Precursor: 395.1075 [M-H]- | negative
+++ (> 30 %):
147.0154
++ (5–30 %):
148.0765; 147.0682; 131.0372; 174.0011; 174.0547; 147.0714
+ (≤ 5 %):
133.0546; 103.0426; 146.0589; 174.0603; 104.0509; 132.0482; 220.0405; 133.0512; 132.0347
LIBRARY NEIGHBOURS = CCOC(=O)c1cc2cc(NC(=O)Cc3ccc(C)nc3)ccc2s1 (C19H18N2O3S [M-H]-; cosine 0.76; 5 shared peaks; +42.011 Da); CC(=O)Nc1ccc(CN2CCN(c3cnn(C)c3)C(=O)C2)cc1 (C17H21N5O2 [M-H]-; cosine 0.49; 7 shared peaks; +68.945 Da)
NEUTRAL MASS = 396.1144
CANDIDATE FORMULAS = C17H23ClF2O6 (-0.9 ppm), C21H20N2O4S (+1.0 ppm), C9H17F5N8O2S (+8.2 ppm), C16H23ClF6S (+8.7 ppm); 182 CHNOPSFCl formulas within 10 ppm
FORMULA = C21H20N2O4S
FRAGMENTS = 174.0011 C9H4NOS-, 148.0765 C9H10NO-, 147.0154 C8H5NS-
GROUPS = ester; amide; benzene ring; thiophene
SMILES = CCOC(=O)c1cc2cc(NC(=O)Cc3ccc(NC(C)=O)cc3)ccc2s1
INSTRUMENT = Bruker timsTOF Pro 2
COLLISION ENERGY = 60 eV
CCS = 210.2
